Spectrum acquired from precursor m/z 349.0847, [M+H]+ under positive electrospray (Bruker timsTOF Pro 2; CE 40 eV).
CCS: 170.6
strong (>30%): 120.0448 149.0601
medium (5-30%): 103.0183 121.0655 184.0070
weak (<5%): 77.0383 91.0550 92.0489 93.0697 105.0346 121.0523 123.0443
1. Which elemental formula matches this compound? C16H16N2O5S
2. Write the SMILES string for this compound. NC(=O)c1ccc(S(=O)(=O)NCc2ccc3c(c2)OCCO3)cc1
